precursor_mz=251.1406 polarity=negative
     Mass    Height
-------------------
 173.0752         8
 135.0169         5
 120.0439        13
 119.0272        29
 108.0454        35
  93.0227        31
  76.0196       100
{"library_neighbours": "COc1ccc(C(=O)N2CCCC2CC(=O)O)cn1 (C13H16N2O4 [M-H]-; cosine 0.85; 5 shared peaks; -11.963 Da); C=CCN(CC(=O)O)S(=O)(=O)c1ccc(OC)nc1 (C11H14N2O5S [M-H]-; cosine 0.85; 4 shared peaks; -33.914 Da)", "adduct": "[M-H]-", "formula": "C13H20N2O3", "fragments": "119.0272 C6H3N2O-; 93.0227 C5H3NO-; 76.0196 C5H2N-", "groups": "amide; alcohol; methoxy; pyridine", "smiles": "COc1ccc(C(=O)NC(C)(CO)C(C)C)cn1", "name": "N-(1-hydroxy-2,3-dimethylbutan-2-yl)-6-methoxypyridine-3-carboxamide", "instrument": "Bruker timsTOF Pro 2", "collision_energy": "60 eV", "ccs": "161.7"}
